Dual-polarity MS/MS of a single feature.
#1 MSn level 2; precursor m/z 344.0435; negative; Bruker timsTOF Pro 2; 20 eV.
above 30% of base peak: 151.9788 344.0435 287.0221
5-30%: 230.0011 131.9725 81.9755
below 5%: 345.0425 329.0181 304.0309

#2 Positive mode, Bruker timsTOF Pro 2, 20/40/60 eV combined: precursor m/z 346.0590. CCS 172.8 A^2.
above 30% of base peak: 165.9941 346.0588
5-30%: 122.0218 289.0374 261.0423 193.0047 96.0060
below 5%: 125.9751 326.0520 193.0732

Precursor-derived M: 345.0508 from 344.0435 as [M-H]-; 345.0517 from 346.0590 as [M+H]+.
formula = C12H10F3N5O2S
fragments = from the [M+H]+ precursor, 165.9941 C5H3F3NS+
smiles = Cn1c(=O)c2c(ncn2Cc2nc(C(F)(F)F)cs2)n(C)c1=O
